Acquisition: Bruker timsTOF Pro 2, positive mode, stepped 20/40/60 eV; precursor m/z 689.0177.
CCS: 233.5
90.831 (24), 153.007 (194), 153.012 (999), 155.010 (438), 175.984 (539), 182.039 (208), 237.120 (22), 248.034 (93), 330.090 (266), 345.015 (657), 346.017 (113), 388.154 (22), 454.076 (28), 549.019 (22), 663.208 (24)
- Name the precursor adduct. [2M+H]+
- Provide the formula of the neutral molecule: C13H13ClN2O3S2
- Precursor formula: C26H27Cl2N4O6S4+
- Formula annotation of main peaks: 175.984 C5H6NO2S2+
- SMILES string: Cc1c(Cl)cccc1C(=O)NCc1ccc(S(N)(=O)=O)s1
